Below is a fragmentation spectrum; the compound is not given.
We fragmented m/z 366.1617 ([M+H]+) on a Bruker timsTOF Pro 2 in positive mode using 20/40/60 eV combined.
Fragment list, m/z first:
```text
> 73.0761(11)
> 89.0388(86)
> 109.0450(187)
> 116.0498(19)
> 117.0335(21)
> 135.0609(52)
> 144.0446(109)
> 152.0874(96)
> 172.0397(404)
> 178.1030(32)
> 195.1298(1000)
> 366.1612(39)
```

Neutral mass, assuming [M+H]+: 366.1617 - 1.0073 = 365.1544 Da.
Elemental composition C21H20FN3O2 (+1.3 ppm, RDBE 13), picked from 75 formulas within 10 ppm.
Diagnostic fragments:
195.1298 C11H16FN2+, loss of C10H5NO2
172.0397 C10H6NO2+, loss of C11H15FN2
152.0874 C9H11FN+, loss of C12H10N2O2
144.0446 C9H6NO+, loss of C12H15FN2O
109.0450 C7H6F+, loss of C14H15N3O2; fluorobenzyl
The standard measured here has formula C21H20FN3O2 and structure O=C(c1c[nH]c(=O)c2ccccc12)N1CCNC(Cc2ccc(F)cc2)C1.
